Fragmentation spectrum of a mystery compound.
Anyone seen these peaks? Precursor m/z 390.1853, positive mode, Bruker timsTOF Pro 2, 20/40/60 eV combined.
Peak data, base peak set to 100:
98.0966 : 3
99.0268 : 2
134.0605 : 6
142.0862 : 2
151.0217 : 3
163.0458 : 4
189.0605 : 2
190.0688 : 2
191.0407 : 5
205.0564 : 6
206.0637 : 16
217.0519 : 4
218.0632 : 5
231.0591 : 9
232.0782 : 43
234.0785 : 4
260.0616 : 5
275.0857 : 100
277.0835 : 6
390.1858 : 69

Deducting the [M+H]+ adduct from the precursor gives 390.1853 - 1.0073 = 389.1780 Da.
Taking C20H27N3O3S from the 88 candidates at 10 ppm (+1.8 ppm error, RDBE 9).
The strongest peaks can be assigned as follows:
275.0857 C14H15N2O2S+, loss of C6H13NO
260.0616 C13H12N2O2S+, loss of C7H16NO
232.0782 C13H14NOS+, loss of C7H14N2O2
231.0591 C12H11N2OS+, loss of C8H17NO2
218.0632 C12H12NOS+, loss of C8H16N2O2
206.0637 C11H12NOS+, loss of C9H16N2O2
205.0564 C11H11NOS+, loss of C9H17N2O2
Matched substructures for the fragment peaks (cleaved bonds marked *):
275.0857 *C(=O)NC(C)c1sc(-c2ccc(OC)cc2)nc1C
232.0782 *C(C)c1sc(-c2ccc(OC)cc2)nc1C
206.0637 *c1sc(-c2ccc(OC)cc2)nc1C
205.0564 *c1sc(-c2ccc(OC)cc2)nc1C
Result: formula C20H27N3O3S, SMILES COc1ccc(-c2nc(C)c(C(C)NC(=O)N3CCC(C)(O)CC3)s2)cc1
